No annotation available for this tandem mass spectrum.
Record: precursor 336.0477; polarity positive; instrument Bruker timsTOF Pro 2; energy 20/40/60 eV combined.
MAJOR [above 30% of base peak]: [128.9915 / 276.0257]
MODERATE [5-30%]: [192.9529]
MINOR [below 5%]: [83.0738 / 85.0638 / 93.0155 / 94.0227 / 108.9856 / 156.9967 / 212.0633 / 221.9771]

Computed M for [M+H]+: 336.0477 - 1.0073 = 335.0404
Accurate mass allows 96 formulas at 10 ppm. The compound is C13H15ClFNO4S (+3.0 ppm, 6 rings plus double bonds).
MS2 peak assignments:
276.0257 C11H12ClFNO2S+, loss of acetic acid (C2H4O2)
192.9529 C6H3ClFO2S+, loss of C7H13NO2
128.9915 C6H3ClF+, loss of C7H13NO4S
Spectrum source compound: O=C(O)CC1CCCCN1S(=O)(=O)c1cc(F)cc(Cl)c1, C13H15ClFNO4S.
